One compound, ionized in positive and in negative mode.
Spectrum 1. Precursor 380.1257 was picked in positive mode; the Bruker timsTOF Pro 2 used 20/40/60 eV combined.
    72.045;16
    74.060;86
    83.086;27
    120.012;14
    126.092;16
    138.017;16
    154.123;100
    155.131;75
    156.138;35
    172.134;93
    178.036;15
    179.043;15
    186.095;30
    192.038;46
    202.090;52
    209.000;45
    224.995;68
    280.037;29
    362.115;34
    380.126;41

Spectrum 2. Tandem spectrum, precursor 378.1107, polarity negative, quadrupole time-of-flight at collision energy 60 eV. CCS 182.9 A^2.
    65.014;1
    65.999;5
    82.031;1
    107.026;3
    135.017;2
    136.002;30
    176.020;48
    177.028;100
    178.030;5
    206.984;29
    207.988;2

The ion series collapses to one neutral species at 379.1184 from 380.1257 as [M+H]+, 379.1180 from 378.1107 as [M-H]-.
Give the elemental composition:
C15H20F3N3O3S
Peak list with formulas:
from the [M-H]- precursor, 206.984 C6H2F3N2OS-, 177.028 C6H4F3N2O-
What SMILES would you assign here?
CC(C(=O)NC1CCCCC1)S(=O)Cc1nc(O)cc(C(F)(F)F)n1
